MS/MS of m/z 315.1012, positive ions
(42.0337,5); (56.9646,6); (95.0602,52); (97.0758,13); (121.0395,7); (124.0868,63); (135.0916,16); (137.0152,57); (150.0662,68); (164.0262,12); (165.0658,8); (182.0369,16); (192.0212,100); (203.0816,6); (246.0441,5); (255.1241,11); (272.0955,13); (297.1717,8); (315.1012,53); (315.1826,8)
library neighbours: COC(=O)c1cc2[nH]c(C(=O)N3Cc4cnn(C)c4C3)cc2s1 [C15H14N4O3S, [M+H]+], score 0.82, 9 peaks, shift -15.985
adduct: [M+H]+
formula: C16H15ClN4O
fragments: 192.0212 C10H7ClNO+; 150.0662 C7H8N3O+; 124.0868 C6H10N3+; 97.0758 C5H9N2+; 95.0602 C5H7N2+
smiles: Cc1cc(Cl)cc2cc(C(=O)N3Cc4cnn(C)c4C3)[nH]c12
instrument: Orbitrap ID-X
collision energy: stepped or merged NCE 20/30/60
